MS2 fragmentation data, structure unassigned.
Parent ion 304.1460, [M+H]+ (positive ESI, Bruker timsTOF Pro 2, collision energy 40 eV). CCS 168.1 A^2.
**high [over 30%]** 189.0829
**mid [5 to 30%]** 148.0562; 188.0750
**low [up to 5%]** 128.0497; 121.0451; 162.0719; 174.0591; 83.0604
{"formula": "C16H18FN3O2", "smiles": "Cn1ccnc1C(NC(=O)C1CCCO1)c1ccc(F)cc1"}
